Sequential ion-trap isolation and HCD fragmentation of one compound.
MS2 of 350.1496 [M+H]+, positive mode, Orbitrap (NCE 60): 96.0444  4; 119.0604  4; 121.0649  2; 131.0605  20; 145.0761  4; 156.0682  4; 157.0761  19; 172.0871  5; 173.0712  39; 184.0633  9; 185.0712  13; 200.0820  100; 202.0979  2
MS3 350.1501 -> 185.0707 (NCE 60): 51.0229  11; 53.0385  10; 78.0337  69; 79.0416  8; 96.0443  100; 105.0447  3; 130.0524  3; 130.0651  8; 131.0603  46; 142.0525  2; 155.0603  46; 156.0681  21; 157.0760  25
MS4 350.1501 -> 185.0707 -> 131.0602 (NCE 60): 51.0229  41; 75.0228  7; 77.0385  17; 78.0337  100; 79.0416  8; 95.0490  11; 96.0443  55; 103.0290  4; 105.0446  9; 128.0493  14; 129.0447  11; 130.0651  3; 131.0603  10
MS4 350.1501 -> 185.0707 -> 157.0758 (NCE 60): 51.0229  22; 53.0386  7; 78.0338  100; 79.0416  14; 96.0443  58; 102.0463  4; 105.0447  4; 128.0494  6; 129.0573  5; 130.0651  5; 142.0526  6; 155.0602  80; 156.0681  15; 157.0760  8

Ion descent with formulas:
C20H20N3O3+ -(C9H11NO2)-> C11H9N2O+ -(C3H2O)-> C8H7N2+
C20H20N3O3+ -(C9H11NO2)-> C11H9N2O+ -(CO)-> C10H9N2+
Formula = C20H19N3O3
Smiles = CC(Oc1ccccc1)C(=O)N1CCc2nc3ccccn3c(=O)c2C1
